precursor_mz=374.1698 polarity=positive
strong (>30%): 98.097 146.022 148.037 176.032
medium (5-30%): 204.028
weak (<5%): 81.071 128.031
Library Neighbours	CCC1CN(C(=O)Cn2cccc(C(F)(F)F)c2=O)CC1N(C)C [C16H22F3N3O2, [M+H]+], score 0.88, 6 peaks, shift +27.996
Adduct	[M+H]+
Formula	C17H22F3N3O3
Precursor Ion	C17H23F3N3O3+
Rdbe	7
Smiles	CCNC(=O)C1(NC(=O)Cn2cccc(C(F)(F)F)c2=O)CCCCC1
Instrument	Bruker timsTOF Pro 2
Collision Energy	60 eV
Ccs	178.9
